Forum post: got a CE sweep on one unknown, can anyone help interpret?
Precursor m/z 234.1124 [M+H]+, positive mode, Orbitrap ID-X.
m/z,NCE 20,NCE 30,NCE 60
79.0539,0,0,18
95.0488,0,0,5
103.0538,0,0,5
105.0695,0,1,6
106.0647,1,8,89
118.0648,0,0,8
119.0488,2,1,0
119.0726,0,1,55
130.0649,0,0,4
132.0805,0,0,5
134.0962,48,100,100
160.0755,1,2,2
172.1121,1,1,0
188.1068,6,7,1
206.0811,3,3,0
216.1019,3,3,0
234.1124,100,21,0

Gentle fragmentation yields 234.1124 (C13H16NO3+) as the main ion, while stronger fragmentation makes 134.0962 (C9H12N+) the main ion.
FORMULA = C13H15NO3
NAME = 1-(2-ethylphenyl)-5-oxopyrrolidine-3-carboxylic acid
SMILES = CCc1ccccc1N1CC(C(=O)O)CC1=O
